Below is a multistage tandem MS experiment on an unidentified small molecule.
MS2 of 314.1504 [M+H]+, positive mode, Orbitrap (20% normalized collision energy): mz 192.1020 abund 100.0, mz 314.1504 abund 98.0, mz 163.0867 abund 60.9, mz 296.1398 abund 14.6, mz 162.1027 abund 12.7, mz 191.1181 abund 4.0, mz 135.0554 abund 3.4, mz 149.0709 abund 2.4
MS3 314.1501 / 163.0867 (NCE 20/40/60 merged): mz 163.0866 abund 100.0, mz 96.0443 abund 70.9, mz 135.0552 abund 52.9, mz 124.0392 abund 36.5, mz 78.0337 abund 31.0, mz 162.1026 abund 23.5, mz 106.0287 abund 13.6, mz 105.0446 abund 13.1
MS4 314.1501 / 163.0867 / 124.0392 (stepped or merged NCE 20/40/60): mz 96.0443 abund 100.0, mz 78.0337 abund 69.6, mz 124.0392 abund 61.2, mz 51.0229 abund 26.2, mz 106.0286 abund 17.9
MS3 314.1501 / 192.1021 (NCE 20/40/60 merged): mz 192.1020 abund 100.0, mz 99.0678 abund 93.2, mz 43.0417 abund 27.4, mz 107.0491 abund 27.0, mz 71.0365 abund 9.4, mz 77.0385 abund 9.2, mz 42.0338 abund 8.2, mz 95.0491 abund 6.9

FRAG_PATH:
C17H20N3O3+, minus C8H9NO2 gives C9H11N2O+
C17H20N3O3+, minus C6H6N2O gives C11H14NO2+
{"formula": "C17H19N3O3", "smiles": "C(CCNC(=O)c1ccccn1)NC(=O)COc1ccccc1"}
